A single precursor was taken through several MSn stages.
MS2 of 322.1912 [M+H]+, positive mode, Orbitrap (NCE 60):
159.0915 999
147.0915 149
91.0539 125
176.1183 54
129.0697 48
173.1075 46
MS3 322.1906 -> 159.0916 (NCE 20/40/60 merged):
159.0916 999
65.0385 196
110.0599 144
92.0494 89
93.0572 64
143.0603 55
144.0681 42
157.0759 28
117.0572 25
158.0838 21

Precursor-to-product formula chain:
C20H24N3O+ -(C10H13NO)-> C10H11N2+
{"formula": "C20H23N3O", "smiles": "Cc1cccn2cc(CCNC(=O)CCCc3ccccc3)nc12"}
